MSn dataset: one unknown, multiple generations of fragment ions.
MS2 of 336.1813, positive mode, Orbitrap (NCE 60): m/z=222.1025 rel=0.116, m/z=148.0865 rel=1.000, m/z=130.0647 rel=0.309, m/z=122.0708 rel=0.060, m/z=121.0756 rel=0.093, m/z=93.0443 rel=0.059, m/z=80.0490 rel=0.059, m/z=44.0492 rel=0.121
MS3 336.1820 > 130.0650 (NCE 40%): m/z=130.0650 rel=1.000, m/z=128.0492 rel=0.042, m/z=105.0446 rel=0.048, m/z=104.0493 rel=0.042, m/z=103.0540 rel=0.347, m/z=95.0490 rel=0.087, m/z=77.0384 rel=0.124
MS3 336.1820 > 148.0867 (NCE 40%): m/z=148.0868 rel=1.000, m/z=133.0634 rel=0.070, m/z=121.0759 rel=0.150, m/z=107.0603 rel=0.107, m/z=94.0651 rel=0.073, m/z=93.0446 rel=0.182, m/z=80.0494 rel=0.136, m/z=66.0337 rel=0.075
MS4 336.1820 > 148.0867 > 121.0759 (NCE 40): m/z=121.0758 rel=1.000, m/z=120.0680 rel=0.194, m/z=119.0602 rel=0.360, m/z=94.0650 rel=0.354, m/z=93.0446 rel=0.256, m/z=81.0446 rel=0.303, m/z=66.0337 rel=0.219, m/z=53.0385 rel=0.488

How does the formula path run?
C19H22N5O+ -(C10H14N4O)-> C9H8N+
C19H22N5O+ -(C11H12N2O)-> C8H10N3+ -(CHN)-> C7H9N2+
{"adduct": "[M+H]+", "formula": "C19H21N5O", "smiles": "Cc1ccc(N2CC(N(C)C(=O)Cc3c[nH]c4ccccc34)C2)nn1", "name": "2-(1H-indol-3-yl)-N-methyl-N-[1-(6-methylpyridazin-3-yl)azetidin-3-yl]acetamide"}
